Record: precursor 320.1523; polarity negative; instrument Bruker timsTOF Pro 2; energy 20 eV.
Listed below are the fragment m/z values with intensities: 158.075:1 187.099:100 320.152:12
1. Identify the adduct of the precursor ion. [M-H]-
2. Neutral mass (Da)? 321.1590
3. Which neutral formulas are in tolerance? C18H19N5O (+1.9 ppm), C14H25ClFN3O2 (-7.3 ppm), C9H22F3N5O4 (-8.8 ppm); 26 CHNOPSFCl formulas within 10 ppm
4. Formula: C18H19N5O
5. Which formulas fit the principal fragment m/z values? 187.099 C10H11N4-
6. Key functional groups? amide; benzene ring; pyridine
7. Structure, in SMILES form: Cc1ccc(CC(=O)NCCc2nc(-c3ccccc3)n[nH]2)cn1
